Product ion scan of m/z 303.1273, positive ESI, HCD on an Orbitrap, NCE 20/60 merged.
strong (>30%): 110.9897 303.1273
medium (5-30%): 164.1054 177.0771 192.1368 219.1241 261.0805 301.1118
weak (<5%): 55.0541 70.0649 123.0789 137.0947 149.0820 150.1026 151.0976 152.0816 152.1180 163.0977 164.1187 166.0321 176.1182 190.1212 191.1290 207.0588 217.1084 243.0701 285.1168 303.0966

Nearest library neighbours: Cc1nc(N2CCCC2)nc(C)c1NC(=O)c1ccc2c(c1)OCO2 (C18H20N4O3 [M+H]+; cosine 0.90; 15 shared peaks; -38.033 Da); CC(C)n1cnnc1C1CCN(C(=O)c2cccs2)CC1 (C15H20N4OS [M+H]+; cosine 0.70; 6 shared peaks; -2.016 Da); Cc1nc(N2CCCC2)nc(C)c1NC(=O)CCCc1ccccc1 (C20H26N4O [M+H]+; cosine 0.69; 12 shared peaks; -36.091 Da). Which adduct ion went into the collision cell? [M+H]+. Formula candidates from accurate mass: C11H23FO6S (+0.3 ppm), C15H18N4OS (-0.4 ppm), C9H17F3N4O4 (-0.5 ppm), C10H22O10 (-4.2 ppm); 21 CHNOPSFCl formulas within 5 ppm. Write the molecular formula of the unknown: C15H18N4OS. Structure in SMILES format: c1(N2CCCC2)nc(C)c(NC(=O)c2cccs2)c(C)n1.
